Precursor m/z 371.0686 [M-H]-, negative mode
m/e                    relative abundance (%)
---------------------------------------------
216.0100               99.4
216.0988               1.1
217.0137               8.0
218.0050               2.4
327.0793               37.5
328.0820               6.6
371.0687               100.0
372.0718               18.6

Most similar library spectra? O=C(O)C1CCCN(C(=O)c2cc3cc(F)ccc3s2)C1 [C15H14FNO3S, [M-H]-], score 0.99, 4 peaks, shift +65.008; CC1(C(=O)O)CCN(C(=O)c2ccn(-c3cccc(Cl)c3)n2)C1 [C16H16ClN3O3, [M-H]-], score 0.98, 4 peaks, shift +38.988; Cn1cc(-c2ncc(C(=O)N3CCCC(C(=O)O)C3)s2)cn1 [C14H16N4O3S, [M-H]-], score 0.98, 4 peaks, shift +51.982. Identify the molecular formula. C16H15F3N2O3S. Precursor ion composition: C16H14F3N2O3S-. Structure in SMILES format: Cc1c(C(=O)N2CCCC(C(=O)O)C2)sc2nc(C(F)(F)F)ccc12. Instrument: Bruker timsTOF Pro 2. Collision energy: 20 eV. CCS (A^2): 182.3.
